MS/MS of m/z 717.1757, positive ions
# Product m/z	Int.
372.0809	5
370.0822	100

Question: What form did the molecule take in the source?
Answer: [2M+Na]+
Question: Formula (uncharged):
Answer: C18H18ClNO4
Question: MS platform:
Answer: Bruker timsTOF Pro 2
Question: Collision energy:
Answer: stepped 20/40 eV
Question: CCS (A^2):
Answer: 268.2
